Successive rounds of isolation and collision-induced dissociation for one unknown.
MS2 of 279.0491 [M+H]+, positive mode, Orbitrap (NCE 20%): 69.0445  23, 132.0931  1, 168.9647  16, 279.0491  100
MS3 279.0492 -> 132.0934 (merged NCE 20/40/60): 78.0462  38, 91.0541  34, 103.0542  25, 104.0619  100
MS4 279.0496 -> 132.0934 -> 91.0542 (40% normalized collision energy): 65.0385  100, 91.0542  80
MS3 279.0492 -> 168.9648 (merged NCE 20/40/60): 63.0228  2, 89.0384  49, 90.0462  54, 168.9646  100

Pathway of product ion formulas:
C13H16BrN2+ -(C3H4BrN2)-> C10H12+ -(C3H5)-> C7H7+
C13H16BrN2+ -(C6H10N2)-> C7H6Br+
FORMULA	C13H15BrN2
SMILES	Brc1ccc(CCCCn2ccnc2)cc1
NAME	Heme Oxygenase-1-IN-1
